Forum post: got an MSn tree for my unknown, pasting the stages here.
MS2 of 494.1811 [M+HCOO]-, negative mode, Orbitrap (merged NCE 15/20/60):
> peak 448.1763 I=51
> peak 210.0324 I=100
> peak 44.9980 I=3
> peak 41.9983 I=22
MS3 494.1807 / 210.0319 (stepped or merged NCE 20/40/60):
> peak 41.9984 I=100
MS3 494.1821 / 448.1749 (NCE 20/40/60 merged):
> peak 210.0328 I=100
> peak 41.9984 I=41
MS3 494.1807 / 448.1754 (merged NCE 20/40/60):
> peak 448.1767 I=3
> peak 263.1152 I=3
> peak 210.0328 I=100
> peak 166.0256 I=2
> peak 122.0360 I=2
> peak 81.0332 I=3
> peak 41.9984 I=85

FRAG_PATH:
C22H29ClN5O6-, minus C12H20N4O4 gives C10H9ClNO2-
C22H29ClN5O6-, minus CH2O2 gives C21H27ClN5O4-
C22H29ClN5O6-, minus CH2O2 gives C21H27ClN5O4-
What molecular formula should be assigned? C21H28ClN5O4
Translate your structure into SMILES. OC(C)(CNC(=O)Nc1cnn(CC(=O)N2CC(C)OC(C)C2)c1)c1cccc(Cl)c1
